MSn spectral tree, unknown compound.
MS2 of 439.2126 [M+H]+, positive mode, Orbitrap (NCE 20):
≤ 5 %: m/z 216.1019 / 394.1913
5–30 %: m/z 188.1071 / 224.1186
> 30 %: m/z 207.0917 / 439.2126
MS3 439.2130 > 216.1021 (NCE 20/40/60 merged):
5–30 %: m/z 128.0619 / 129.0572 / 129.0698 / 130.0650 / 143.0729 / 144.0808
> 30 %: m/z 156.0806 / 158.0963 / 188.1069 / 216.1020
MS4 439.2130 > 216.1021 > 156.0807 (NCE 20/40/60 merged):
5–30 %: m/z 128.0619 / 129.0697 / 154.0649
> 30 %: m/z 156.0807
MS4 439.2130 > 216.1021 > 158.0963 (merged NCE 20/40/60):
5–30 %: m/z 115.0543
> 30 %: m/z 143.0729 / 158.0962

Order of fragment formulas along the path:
C27H27N4O2+ -(C14H13N3)-> C13H14NO2+ -(C2H4O2)-> C11H10N+
C27H27N4O2+ -(C14H13N3)-> C13H14NO2+ -(C2H2O2)-> C11H12N+
Question: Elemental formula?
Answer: C27H26N4O2
Question: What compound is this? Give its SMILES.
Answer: COCCn1cc(CC(=O)NC(c2ccccc2)c2nc3ccccc3[nH]2)c2ccccc21
